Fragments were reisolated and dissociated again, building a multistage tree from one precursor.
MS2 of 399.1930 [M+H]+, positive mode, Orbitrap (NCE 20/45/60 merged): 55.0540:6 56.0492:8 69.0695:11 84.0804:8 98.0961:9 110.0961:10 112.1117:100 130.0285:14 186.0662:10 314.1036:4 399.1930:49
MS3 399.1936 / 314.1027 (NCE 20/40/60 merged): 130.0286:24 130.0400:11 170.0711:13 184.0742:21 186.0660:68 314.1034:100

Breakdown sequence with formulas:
C23H23N6O+, minus C5H11N gives C18H12N5O+
formula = C23H22N6O
smiles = N#Cc1ccc(-c2nc(-c3ccc4c(c3)ncn4CCN3CCCCC3)no2)cc1
name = 4-(3-{1-[2-(PIPERIDIN-1-YL)ETHYL]-1H-1,3-BENZODIAZOL-5-YL}-1,2,4-OXADIAZOL-5-YL)BENZONITRILE
